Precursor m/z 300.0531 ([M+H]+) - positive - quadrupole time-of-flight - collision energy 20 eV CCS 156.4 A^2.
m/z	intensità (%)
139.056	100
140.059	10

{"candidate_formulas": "C7H14ClN5O4S (+1.1 ppm), C13H14FNO2S2 (+2.8 ppm), C8H12F2N3O5P (-8.2 ppm), C5H13ClF3N5O2S (+9.2 ppm); 52 CHNOPSFCl formulas within 10 ppm", "formula": "C13H14FNO2S2", "fragments": "139.056 C8H8FO+", "groups": "methoxy, benzene ring, thiazole, aryl fluoride", "smiles": "COc1ccc(CS(=O)Cc2csc(C)n2)cc1F", "name": "4-{[(3-fluoro-4-methoxyphenyl)methanesulfinyl]methyl}-2-methyl-1,3-thiazole"}
